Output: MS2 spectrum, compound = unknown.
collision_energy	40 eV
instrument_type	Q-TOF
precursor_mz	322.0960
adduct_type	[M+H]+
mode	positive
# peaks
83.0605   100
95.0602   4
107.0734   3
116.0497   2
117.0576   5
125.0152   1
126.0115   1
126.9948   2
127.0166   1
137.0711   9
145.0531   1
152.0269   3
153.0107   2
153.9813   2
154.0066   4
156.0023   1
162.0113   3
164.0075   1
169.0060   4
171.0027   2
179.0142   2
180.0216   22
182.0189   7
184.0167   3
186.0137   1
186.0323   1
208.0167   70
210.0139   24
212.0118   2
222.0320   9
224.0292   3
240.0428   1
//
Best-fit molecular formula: C15H16ClN3O3
Which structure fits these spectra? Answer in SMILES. COC(=O)c1cc(Cl)cc(NC(=O)CCn2cc(C)cn2)c1
